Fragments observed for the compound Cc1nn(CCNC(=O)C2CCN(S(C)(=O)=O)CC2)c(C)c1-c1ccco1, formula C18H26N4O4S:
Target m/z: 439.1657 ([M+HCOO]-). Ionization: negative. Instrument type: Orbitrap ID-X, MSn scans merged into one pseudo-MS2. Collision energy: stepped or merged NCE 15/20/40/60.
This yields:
big peaks, over 30%: [393.1601 [C18H25N4O4S-],161.0717 [C9H9N2O-],44.9977]
mid-size peaks, 5 to 30%: [315.1821 [C17H23N4O2-],133.0764,93.9965 [CH4NO2S-],78.9858 [CH3O2S-]]
small peaks, up to 5%: [439.1676]
